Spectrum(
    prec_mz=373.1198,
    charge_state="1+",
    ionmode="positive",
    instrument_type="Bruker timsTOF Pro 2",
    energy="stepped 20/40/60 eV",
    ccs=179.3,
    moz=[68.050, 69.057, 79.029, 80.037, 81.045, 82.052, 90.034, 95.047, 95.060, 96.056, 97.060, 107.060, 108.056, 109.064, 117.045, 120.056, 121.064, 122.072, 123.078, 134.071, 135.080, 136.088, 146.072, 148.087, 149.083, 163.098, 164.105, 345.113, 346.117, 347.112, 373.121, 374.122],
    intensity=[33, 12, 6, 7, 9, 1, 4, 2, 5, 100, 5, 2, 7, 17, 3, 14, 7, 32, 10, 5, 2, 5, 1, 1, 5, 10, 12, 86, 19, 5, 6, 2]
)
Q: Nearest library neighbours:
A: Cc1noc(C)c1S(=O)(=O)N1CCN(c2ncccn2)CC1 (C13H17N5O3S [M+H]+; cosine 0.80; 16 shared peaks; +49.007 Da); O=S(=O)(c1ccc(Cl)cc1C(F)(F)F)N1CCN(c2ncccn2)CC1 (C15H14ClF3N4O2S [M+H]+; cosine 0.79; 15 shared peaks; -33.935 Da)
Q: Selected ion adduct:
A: [M+H]+
Q: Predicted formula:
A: C15H16N8O2S
Q: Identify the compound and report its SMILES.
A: C1CN(c2cnccn2)CCN1S(=O)(=O)c1cccc(-n2cnnn2)c1
